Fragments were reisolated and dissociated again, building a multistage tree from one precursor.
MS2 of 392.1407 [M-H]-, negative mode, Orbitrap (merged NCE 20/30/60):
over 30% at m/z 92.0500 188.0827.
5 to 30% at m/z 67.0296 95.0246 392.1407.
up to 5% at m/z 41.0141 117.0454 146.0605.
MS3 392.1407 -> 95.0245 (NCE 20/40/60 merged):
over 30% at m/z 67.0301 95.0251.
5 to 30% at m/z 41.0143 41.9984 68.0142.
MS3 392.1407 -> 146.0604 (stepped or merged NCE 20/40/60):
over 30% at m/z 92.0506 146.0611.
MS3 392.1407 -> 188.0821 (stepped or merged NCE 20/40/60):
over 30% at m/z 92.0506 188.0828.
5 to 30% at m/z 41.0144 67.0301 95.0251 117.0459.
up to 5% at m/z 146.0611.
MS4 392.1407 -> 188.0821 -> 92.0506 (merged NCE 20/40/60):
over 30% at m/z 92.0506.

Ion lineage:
C17H22N5O4S- -(C13H19N3O3S)-> C4H3N2O-
C17H22N5O4S- -(C8H14N4O3S)-> C9H8NO-
1. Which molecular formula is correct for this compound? C17H23N5O4S
2. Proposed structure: CC1N=C(C(=O)NCCN2CCS(=O)(=O)CC2)NN(c2ccccc2)C1=O
